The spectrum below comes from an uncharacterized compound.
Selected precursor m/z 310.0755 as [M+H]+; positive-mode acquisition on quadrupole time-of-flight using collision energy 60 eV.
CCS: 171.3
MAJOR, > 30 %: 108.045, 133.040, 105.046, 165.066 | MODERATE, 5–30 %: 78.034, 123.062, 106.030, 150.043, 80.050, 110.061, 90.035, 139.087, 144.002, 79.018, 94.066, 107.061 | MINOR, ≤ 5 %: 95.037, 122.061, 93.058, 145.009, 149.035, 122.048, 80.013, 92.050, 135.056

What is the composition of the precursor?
C14H14ClFN3O2+
Give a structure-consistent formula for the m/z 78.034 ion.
C5H4N+
Molecular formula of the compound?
C14H13ClFN3O2
How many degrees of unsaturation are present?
9
SMILES:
COc1ccc(CNC(=O)Nc2ccc(F)cc2Cl)cn1
